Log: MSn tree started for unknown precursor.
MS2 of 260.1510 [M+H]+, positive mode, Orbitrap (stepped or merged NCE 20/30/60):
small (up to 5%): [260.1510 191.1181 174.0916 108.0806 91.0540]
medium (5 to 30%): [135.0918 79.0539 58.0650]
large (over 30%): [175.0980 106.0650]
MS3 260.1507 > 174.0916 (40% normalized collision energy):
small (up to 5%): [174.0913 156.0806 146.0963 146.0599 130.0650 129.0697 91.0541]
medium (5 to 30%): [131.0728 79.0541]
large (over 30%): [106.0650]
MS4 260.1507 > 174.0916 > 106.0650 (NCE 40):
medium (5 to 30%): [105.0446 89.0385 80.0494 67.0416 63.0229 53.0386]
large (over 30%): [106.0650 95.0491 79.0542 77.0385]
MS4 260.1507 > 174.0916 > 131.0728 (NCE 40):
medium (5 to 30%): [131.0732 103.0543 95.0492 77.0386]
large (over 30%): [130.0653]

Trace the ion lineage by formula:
C13H18N5O+ -(C2H6N4)-> C11H12NO+ -(C4H4O)-> C7H8N+
C13H18N5O+ -(C2H6N4)-> C11H12NO+ -(C2H3O)-> C9H9N+
formula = C13H17N5O
smiles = CC(CN)C(=O)Nc1cccc(Cn2cncn2)c1
